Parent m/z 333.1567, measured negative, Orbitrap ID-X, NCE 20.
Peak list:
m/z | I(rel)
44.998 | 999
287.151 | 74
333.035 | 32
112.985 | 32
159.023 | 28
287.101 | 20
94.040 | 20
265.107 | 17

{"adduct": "[M+HCOO]-", "candidate_formulas": "C15H20N4O2 (-0.4 ppm), C10H23F3N4S (-3.7 ppm), C10H20F4N4O (+4.1 ppm), C8H17FN10O (+4.9 ppm); 11 CHNOPSFCl formulas within 5 ppm", "formula": "C15H20N4O2", "precursor_ion": "C16H21N4O4-", "fragments": "287.151 C15H19N4O2-", "rdbe": "8"}
